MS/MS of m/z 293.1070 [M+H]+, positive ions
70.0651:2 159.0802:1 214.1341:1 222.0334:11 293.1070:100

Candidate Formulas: C11H10F2N8 (+0.3 ppm), C13H13F5N2 (-0.6 ppm), C13H16N4O2S (+1.1 ppm), C12H18ClFN2O3 (+2.5 ppm), C8H11F3N8O (-3.7 ppm); 19 CHNOPSFCl formulas within 5 ppm
Formula: C13H16N4O2S
Smiles: O=S(=O)(NC1(C)CC1)c1cnn(-c2cc(C)ccn2)c1
Instrument: Orbitrap ID-X
Collision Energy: NCE 15%
